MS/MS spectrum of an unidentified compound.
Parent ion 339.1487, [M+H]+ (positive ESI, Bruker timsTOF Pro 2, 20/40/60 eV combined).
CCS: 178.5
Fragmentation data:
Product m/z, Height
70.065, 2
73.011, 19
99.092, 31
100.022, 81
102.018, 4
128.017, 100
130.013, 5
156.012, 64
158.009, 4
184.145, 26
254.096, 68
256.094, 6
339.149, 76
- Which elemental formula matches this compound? C15H22N4O3S
- SMILES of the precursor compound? Cc1csc(=O)n1CC(=O)N1CCN(CC(=O)NC2CC2)CC1
- Title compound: N-cyclopropyl-2-{4-[2-(4-methyl-2-oxo-2,3-dihydro-1,3-thiazol-3-yl)acetyl]piperazin-1-yl}acetamide
